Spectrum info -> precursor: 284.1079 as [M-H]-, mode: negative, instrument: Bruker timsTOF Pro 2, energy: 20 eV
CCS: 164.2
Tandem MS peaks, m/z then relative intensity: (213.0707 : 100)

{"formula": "C12H19N3O3S", "smiles": "CCNC(=O)NC(C)c1ccccc1NS(C)(=O)=O"}
